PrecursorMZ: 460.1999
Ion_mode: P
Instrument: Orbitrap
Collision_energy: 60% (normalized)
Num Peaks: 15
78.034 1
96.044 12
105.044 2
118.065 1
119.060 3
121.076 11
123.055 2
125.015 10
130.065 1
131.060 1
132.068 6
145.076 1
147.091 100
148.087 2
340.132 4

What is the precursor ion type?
[M+H]+
Elemental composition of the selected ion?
C25H27ClN7+
m/z 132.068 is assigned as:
C8H8N2+
Single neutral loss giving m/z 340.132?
C7H8N2
Marker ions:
125.015 = chlorobenzyl
Which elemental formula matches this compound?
C25H26ClN7
Functional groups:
aniline nitrogen; benzene ring; pyridine; piperazine; pyrimidine; aryl chloride
Report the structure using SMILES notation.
Clc1ccc(Cc2nc3nc4c(c(N5CCN(c6ccccn6)CC5)n3n2)CCCC4)cc1
Substance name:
1-{2-[(4-CHLOROPHENYL)METHYL]-5H,6H,7H,8H-[1,2,4]TRIAZOLO[3,2-B]QUINAZOLIN-9-YL}-4-(PYRIDIN-2-YL)PIPERAZINE
